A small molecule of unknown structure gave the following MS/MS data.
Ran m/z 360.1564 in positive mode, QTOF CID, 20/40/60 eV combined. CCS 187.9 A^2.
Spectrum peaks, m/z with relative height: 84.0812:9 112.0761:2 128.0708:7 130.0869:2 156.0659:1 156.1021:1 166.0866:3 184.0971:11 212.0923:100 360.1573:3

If [M+H]+ is correct, the neutral compound is 360.1564 - 1.0073 = 359.1491 Da.
A 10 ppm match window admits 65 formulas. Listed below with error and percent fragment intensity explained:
C15H22FN3O6 -0.4 ppm, 100%
C11H21N9O3S +0.9 ppm, 100%
C16H26NO6P -1.8 ppm, 100%
C17H26ClNO5 -2.3 ppm, 100%
C18H21N3O5 +2.8 ppm, 100%
Coverage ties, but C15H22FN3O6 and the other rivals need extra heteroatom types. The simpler C18H21N3O5 is right (+2.8 ppm; RDBE 10).
Main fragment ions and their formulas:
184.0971 C9H14NO3+, loss of C9H8N2O2
128.0708 C6H10NO2+, loss of C12H12N2O3
84.0812 C5H10N+, loss of C13H12N2O5
Which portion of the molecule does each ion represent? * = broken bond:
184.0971 *CCC(=O)N1CCC(C)(C(=O)O)C1
128.0708 *N1CCC(C)(C(=O)O)C1
84.0812 *N1CCC(*)(C)C1
Compound: COc1ccc(-c2noc(CCC(=O)N3CCC(C)(C(=O)O)C3)n2)cc1; Formula: C18H21N3O5
